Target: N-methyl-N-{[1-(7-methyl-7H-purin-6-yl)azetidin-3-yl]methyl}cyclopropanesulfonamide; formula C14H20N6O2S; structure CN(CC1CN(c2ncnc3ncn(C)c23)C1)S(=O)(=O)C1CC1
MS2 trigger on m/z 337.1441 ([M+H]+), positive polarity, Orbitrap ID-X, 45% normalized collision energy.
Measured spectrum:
(148.0426 0.07) C5H10NO2S+
(162.0773 1.00) C7H8N5+
(173.0822 0.05) C9H9N4+
(174.0774 0.12) C8H8N5+
(174.0908 0.04)
(188.0930 0.54) C9H10N5+
(189.1008 0.10) C9H11N5+
(202.1086 0.02) C10H12N5+
(337.1441 0.13) C14H21N6O2S+
